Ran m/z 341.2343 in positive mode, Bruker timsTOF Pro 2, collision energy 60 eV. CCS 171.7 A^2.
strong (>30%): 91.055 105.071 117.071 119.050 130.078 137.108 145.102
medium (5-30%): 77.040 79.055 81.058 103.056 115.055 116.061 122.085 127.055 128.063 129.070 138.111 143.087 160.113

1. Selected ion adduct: [M+H]+
2. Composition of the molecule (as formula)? C20H28N4O
3. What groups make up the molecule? urea, benzene ring, pyrrolidine, pyrazole
4. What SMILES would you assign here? c1(C2CCCN2C(=O)NCCc2c(C)nn(C)c2C)ccccc1C
